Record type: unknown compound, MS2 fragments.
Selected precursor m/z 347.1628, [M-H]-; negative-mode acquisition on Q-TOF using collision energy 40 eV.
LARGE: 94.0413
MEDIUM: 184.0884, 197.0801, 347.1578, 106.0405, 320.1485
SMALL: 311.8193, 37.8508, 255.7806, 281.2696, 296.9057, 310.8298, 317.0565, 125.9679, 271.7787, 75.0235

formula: C19H20N6O
smiles: O=C(Nc1cc2n(n1)CCCC2)c1cccc(CNc2ccncn2)c1
